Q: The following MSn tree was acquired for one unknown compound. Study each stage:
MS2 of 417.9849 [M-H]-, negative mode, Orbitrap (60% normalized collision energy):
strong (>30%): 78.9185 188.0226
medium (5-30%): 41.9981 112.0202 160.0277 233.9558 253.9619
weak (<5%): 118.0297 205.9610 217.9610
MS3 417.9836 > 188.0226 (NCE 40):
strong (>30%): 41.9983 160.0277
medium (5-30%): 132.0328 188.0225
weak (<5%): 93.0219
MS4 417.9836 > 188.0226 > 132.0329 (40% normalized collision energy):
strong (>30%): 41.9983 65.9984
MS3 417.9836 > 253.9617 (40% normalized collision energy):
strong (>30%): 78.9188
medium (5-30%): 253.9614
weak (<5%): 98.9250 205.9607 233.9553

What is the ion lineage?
C17H10BrFN3O4- -(C8H6BrFNO)-> C9H4N2O3- -(C2O2)-> C7H4N2O-
C17H10BrFN3O4- -(C7H4N2O3)-> C10H6BrFNO-
- Which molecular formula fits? C17H11BrFN3O4
- Identity: Ranirestat
- What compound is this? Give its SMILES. c1(CN2C(=O)c3cccn3C3(CC(=O)NC3=O)C2=O)ccc(Br)cc1F
